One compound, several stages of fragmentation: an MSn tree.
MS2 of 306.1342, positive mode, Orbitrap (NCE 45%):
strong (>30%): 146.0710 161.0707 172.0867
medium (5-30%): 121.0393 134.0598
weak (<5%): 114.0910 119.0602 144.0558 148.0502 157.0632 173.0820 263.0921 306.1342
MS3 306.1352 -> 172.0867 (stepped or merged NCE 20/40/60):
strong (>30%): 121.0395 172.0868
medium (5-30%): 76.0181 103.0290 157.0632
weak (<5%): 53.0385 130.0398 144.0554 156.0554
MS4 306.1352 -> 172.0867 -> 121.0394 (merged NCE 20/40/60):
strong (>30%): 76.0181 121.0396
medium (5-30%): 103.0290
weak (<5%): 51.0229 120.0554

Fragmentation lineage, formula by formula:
C17H16N5O+ -(C7H6N2O)-> C10H10N3+
Precursor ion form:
[M+H]+
Q: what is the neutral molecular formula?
C17H15N5O
Any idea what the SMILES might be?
C1CN(c2nc3ccccc3o2)CCN1c1ccc(C#N)cn1
